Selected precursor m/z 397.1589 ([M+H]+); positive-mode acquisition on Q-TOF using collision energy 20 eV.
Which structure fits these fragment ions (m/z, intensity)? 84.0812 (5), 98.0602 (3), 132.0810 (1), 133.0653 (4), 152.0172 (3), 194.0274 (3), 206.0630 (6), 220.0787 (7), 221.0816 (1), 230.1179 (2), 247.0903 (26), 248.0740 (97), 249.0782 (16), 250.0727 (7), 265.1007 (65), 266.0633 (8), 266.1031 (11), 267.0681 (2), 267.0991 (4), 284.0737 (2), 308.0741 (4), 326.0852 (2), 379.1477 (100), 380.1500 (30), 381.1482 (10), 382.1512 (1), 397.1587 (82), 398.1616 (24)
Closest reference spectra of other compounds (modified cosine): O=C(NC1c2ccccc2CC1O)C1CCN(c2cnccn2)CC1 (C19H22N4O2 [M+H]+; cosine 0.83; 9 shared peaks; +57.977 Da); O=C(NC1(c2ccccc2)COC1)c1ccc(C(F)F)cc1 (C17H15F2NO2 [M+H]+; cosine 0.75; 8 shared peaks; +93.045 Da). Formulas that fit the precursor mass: C11H21FN8O7 (-0.3 ppm), C22H24N2O3S (+2.2 ppm), C12H25FN8O2S2 (-2.4 ppm), C21H29ClO3S (-2.4 ppm), C10H24F4N8S2 (+3.7 ppm); 133 CHNOPSFCl formulas within 10 ppm. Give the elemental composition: C22H24N2O3S. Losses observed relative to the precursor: H2O (water) to 379.1477. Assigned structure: O=C(NC1c2ccccc2CC1O)c1ccccc1SCC(=O)N1CCCC1. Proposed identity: N-[(1S,2R)-2-hydroxy-2,3-dihydro-1H-inden-1-yl]-2-{[2-oxo-2-(pyrrolidin-1-yl)ethyl]sulfanyl}benzamide.
